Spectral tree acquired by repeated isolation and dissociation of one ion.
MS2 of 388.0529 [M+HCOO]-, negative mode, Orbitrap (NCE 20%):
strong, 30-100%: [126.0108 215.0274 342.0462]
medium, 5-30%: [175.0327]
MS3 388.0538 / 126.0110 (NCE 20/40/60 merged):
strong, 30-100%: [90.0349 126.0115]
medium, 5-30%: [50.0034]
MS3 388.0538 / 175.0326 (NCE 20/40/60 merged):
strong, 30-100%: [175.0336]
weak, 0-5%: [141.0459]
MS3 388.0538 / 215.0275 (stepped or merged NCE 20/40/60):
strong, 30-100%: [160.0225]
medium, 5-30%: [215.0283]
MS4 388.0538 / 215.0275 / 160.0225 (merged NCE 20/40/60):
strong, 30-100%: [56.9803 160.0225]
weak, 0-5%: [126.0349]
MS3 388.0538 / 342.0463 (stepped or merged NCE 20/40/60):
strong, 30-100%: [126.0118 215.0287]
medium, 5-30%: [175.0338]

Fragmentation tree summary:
C18H15ClN3O3S-, minus C12H10N2O3S gives C6H5ClN-
C18H15ClN3O3S-, minus CH2O2 gives C17H13ClN3OS-
FORMULA: C17H14ClN3OS
SMILES: O=C(NCc1ccnc(-c2cccs2)c1)Nc1ccccc1Cl
